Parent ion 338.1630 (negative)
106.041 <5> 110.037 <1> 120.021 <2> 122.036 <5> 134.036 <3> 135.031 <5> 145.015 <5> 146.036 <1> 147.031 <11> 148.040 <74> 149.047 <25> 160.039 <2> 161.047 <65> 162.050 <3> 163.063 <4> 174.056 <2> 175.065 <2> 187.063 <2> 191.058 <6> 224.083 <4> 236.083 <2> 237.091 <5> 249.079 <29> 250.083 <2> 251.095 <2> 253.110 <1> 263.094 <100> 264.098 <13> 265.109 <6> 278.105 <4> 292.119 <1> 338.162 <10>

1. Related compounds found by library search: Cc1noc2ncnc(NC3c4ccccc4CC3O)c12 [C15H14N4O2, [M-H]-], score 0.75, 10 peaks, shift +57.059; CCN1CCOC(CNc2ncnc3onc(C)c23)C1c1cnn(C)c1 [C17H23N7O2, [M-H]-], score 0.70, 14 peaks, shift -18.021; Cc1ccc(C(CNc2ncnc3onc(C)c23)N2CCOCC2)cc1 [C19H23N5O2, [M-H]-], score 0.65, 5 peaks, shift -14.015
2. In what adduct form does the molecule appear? [M-H]-
3. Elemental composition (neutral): C18H21N5O2
4. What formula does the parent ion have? C18H20N5O2-
5. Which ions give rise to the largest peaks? 265.109 C15H13N4O-; 263.094 C15H11N4O-; 249.079 C14H9N4O-; 161.047 C7H5N4O-; 147.031 C6H3N4O-
6. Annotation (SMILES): Cc1noc2ncnc(NCC3OCCN(C)C3c3ccccc3)c12
7. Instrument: Bruker timsTOF Pro 2
8. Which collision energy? 40 eV
